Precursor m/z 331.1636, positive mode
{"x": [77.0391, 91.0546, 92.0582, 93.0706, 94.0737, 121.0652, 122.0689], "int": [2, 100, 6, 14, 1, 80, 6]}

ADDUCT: [M+H]+
CANDIDATE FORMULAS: C12H27ClN2O6 (+1.7 ppm), C16H21F3N2O2 (+2.5 ppm), C14H26F3O3P (-2.6 ppm), C16H24F2N2OS (-4.3 ppm); 47 CHNOPSFCl formulas within 10 ppm
FORMULA: C16H21F3N2O2
FRAGMENTS: 121.0652 C8H9O+; 91.0546 C7H7+
DIAGNOSTIC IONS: 91.0546 = benzyl/tropylium
SMILES: COc1ccccc1CNC1CCC(C(F)(F)F)N(C(C)=O)C1
NAME: 1-(5-{[(2-methoxyphenyl)methyl]amino}-2-(trifluoromethyl)piperidin-1-yl)ethan-1-one
INSTRUMENT: Bruker timsTOF Pro 2
COLLISION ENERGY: 40 eV
CCS: 173.5
